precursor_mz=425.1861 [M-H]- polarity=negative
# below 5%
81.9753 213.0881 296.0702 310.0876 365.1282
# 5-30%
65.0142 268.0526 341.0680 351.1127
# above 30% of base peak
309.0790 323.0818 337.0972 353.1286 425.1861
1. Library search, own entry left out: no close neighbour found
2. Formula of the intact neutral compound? C20H26N8OS
3. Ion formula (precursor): C20H25N8OS-
4. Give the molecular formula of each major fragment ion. 353.1286 C16H17N8S-; 323.0818 C14H11N8S-; 310.0876 C14H12N7S-; 81.9753 C3NS-; 65.0142 C3HN2-
5. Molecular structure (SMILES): C(c1cc(Nc2nc(C)cn3c(-c4cn[nH]c4)cnc23)sn1)N(CC)C(C)(C)CO
6. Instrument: Orbitrap ID-X
7. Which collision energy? 45% (normalized)
